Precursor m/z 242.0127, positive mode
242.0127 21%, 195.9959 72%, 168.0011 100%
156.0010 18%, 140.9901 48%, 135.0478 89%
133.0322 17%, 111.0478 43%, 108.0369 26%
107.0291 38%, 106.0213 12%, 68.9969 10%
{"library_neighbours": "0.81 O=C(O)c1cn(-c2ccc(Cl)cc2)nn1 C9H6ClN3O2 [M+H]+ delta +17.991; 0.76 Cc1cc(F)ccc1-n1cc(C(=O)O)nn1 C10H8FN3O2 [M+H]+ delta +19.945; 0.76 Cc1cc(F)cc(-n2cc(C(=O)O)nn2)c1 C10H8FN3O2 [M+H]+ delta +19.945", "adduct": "[M+H]+", "neutral_mass": "241.0054", "formula": "C9H5ClFN3O2", "smiles": "O=C(O)c1cn(-c2cccc(Cl)c2F)nn1", "instrument": "Orbitrap ID-X, MSn scans merged into one pseudo-MS2", "collision_energy": "stepped or merged NCE 20/30/40/60"}
